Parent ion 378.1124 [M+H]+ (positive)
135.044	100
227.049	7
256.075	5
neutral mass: 377.1045
formula: C17H19N3O5S
diagnostic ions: 135.044 = methylenedioxybenzyl or methoxybenzoyl
smiles: CNS(=O)(=O)c1cccc(CNC(=O)NCc2ccc3c(c2)OCO3)c1
instrument: Bruker timsTOF Pro 2
collision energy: 20 eV
ccs: 184.8
